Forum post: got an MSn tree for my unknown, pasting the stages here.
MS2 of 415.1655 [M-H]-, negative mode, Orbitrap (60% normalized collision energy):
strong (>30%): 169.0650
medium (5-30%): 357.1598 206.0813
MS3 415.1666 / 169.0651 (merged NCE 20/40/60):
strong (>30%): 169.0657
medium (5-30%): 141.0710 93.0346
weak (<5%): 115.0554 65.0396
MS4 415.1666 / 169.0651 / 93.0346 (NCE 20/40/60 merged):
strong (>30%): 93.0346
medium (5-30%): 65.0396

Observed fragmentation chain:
C25H23N2O4-, minus C13H14N2O3 gives C12H9O-, minus C6H4 gives C6H5O-
{"formula": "C25H24N2O4", "smiles": "O=C(COc1ccc(-c2ccccc2)cc1)Nc1ccc(C(=O)N2CCOCC2)cc1", "name": "2-(biphenyl-4-yloxy)-N-[4-(morpholin-4-ylcarbonyl)phenyl]acetamide"}
